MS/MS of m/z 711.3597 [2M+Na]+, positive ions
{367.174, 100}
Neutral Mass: 344.1848
Formula: C18H24N4O3
Instrument: Bruker timsTOF Pro 2
Collision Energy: 20 eV
Ccs: 265.6
